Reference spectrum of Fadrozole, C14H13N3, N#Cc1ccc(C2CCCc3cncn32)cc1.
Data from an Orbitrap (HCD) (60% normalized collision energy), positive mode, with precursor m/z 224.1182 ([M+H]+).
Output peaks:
major (above 30% of base peak): m/z 81.045,82.052
moderate (5-30%): m/z 54.034,116.049
minor (below 5%): m/z 55.042,95.060,108.068
